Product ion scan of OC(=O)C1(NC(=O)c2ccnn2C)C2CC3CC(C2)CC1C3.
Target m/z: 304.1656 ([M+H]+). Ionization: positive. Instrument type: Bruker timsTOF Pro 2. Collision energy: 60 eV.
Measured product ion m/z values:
big peaks [>30%] at m/z 109.040 [C5H5N2O+], 91.055, 258.161 [C15H20N3O+], 83.062 [C4H7N2+], 126.067 [C5H8N3O+], 105.071 [C8H9+], 176.107 [C11H14NO+].
mid-size peaks [5-30%] at m/z 133.102 [C10H13+], 150.128 [C10H16N+], 131.086 [C10H11+], 79.056 [C6H7+], 119.087 [C9H11+].
